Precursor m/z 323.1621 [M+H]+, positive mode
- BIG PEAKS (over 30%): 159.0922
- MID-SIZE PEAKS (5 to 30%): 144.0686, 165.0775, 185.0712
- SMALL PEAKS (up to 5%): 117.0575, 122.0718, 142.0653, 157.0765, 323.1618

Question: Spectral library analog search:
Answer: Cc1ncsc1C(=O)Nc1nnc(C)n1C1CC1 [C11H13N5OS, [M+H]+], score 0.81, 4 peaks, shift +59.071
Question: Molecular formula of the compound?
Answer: C17H18N6O
Question: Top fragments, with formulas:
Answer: 185.0712 C11H9N2O+, 165.0775 C7H9N4O+, 159.0922 C10H11N2+, 157.0765 C10H9N2+, 144.0686 C9H8N2+
Question: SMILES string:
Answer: Cc1cc(NC(=O)NC2CCc3ncnn3C2)c2ncccc2c1
Question: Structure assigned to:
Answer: 1-(6-methylquinolin-8-yl)-3-{5H,6H,7H,8H-[1,2,4]triazolo[1,5-a]pyridin-6-yl}urea
Question: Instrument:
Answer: Bruker timsTOF Pro 2
Question: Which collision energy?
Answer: 20/40/60 eV combined
Question: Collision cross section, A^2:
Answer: 179.0
